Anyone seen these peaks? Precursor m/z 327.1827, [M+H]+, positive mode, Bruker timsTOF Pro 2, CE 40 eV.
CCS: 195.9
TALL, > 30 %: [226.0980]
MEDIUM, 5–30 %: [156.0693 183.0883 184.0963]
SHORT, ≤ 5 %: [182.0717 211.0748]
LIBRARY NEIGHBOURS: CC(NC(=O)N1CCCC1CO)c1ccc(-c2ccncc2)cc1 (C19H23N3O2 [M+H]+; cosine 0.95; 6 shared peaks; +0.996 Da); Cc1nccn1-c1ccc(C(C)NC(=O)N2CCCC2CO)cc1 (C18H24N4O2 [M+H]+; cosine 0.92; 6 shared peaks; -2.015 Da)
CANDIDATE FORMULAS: C17H27ClN2O2 (-2.1 ppm), C10H24ClFN8O (+2.6 ppm), C18H22N4O2 (+3.5 ppm); 31 CHNOPSFCl formulas within 10 ppm
FORMULA: C18H22N4O2
FRAGMENTS: 226.0980 C13H12N3O+, 156.0693 C10H8N2+
SMILES: CC(NC(=O)N1CCOCC1C)c1ccc(-c2cncnc2)cc1
